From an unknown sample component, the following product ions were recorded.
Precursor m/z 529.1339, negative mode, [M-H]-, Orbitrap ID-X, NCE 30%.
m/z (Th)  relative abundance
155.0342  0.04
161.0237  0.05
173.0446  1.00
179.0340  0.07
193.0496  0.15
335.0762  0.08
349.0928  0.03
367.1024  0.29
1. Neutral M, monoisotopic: 530.1424
2. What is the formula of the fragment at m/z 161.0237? C9H5O3-
3. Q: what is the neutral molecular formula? C26H26O12
4. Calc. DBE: 14
5. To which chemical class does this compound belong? Organic oxygen compounds > Organooxygen compounds
6. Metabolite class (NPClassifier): Shikimates and Phenylpropanoids; Phenylpropanoids (C6-C3)
7. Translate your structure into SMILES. COc1cc(C=CC(=O)OC2CC(O)(C(=O)O)CC(O)C2OC(=O)C=Cc2ccc(O)c(O)c2)ccc1O
8. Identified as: 4-Caffeoyl-5-feruloylquinic acid
